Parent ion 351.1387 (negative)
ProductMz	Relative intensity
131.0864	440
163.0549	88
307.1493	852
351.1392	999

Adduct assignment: [M-H]-. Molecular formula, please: C17H24N2O4S. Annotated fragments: 307.1493 C16H23N2O2S-; 163.0549 C5H11N2O2S-; 131.0864 C10H11-. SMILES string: Cc1cccc(C2CN(S(=O)(=O)N(C)CC3CC3)CC2C(=O)O)c1. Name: rac-(3R,4S)-1-[(cyclopropylmethyl)(methyl)sulfamoyl]-4-(3-methylphenyl)pyrrolidine-3-carboxylic acid. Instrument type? Bruker timsTOF Pro 2. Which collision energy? 20 eV. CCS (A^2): 184.9.
